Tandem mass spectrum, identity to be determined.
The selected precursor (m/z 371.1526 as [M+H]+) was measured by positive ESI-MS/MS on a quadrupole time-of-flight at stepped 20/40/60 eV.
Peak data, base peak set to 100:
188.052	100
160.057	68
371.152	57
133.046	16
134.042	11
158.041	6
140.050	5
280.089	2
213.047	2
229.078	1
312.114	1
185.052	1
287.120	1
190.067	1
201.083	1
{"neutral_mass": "370.1441", "precursor_ion": "C19H20FN4O3+", "formula": "C19H19FN4O3", "groups": "amide; methoxy; benzene ring; pyridine; pyrrolidine; aryl fluoride", "smiles": "COC1CC(c2nnc(C)o2)N(C(=O)c2cc3ccc(F)cc3nc2C)C1"}
